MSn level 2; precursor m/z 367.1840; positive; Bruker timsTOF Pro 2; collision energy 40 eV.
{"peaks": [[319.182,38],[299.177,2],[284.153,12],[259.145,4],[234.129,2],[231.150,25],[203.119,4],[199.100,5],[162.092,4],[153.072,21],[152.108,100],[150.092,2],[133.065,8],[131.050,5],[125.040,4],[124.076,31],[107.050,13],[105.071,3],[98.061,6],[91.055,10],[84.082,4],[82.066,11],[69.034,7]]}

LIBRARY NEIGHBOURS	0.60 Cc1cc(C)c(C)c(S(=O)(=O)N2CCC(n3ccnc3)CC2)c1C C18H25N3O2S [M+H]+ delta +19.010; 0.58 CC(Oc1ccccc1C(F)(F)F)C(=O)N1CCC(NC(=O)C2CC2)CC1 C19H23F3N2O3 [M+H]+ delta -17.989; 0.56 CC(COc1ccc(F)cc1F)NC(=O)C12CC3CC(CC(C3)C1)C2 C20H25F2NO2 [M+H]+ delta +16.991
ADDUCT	[M+H]+
CANDIDATE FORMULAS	C14H27F5N2OS (+0.8 ppm), C19H24F2N2O3 (+3.3 ppm), C13H27ClN6O4 (-4.1 ppm); 59 CHNOPSFCl formulas within 10 ppm
FORMULA	C19H24F2N2O3
PRECURSOR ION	C19H25F2N2O3+
FRAGMENTS	153.072 C9H10FO+; 133.065 C9H9O+; 124.076 C7H10NO+; 82.066 C5H8N+; 69.034 C4H5O+
DIAGNOSTIC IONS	84.082 = tetrahydropyridinium (piperidine type)
GROUPS	amide, benzene ring, piperidine
SMILES	CCOc1ccccc1C(F)(F)C(=O)N1CCC(NC(=O)C2CC2)CC1
